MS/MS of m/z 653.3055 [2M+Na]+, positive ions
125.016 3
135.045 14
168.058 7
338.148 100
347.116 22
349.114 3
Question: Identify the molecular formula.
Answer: C17H21N3O3
Question: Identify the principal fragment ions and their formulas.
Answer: 338.148 C17H21N3NaO3+, 135.045 C8H7O2+
Question: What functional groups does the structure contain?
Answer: amide, benzene ring, pyrazole
Question: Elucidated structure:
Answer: Cc1c(C(=O)NC(C)c2ccc3c(c2)OCCCO3)cnn1C
Question: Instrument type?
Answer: Bruker timsTOF Pro 2
Question: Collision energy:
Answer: stepped 20/40/60 eV
Question: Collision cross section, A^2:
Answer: 250.8
